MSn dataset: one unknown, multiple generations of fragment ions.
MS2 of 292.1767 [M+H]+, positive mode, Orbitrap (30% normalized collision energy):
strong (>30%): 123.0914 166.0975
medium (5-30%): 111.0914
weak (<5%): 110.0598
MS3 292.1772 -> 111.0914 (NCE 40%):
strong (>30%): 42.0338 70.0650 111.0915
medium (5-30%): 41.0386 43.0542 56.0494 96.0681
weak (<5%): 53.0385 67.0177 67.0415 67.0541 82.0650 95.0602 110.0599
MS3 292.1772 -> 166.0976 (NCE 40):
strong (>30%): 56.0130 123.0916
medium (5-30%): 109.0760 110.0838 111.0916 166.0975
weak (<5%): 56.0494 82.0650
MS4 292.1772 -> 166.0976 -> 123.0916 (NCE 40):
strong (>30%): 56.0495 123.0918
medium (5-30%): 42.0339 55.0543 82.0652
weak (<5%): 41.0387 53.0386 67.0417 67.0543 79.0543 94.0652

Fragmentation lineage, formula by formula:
C14H22N5O2+ -(C8H11N3O2)-> C6H11N2+
C14H22N5O2+ -(C6H10N2O)-> C8H12N3O+ -(CHNO)-> C7H11N2+
Question: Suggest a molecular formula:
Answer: C14H21N5O2
Question: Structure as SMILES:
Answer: CCc1onc(C)c1NC(=O)NCc1c(C)nn(C)c1C
